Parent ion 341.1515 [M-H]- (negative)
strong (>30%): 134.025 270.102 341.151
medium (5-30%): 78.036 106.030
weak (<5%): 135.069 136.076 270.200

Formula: C19H22N2O4
Name: 2-oxo-N-[4-(oxolan-3-yloxy)phenyl]-6-propyl-1,2-dihydropyridine-4-carboxamide
Smiles: c1(C(=O)Nc2ccc(OC3CCOC3)cc2)cc(CCC)[nH]c(=O)c1
Instrument: Bruker timsTOF Pro 2
Collision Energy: stepped 20/40/60 eV
Ccs: 197.5
